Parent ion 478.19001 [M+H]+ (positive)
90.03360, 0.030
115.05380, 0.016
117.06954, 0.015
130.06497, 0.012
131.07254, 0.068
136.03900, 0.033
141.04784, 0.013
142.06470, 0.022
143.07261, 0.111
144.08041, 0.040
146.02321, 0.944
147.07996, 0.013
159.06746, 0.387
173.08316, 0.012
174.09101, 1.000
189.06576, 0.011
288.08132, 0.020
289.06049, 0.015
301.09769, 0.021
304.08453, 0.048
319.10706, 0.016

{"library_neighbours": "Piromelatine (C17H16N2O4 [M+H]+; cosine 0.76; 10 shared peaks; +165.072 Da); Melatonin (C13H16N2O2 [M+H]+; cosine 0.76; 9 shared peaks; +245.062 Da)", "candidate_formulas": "C25H27N5O3S (-1.5 ppm), C17H26ClF2N9O3 (+2.5 ppm), C23H32ClF3NO2P (+3.4 ppm), C20H36ClF3NO2PS (-3.7 ppm); 120 CHNOPSFCl formulas within 5 ppm", "formula": "C25H27N5O3S", "fragments": "174.09101 C11H12NO+, 146.02321 C8H4NO2+, 144.08041 C10H10N+, 143.07261 C10H9N+, 131.07254 C9H9N+, 90.03360 C6H4N+", "rdbe": "15", "name": "N-(3-{[2-(5-METHOXY-1H-INDOL-3-YL)ETHYL]CARBAMOYL}PHENYL)-5-(2-METHYLPROPYL)-1,3,4-THIADIAZOLE-2-CARBOXAMIDE", "smiles": "COc1ccc2[nH]cc(CCNC(=O)c3cccc(NC(=O)c4nnc(CC(C)C)s4)c3)c2c1", "instrument": "Orbitrap ID-X", "collision_energy": "60% (normalized)"}
